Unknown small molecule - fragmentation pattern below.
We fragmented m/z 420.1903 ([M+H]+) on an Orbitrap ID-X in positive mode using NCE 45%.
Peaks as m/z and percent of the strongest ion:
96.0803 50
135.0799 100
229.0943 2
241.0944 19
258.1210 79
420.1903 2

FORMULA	C22H24F3N3O2
SMILES	COc1ccc(CC(=O)N2CCC3CN(c4ccc(C(F)(F)F)cn4)CC32)cc1C
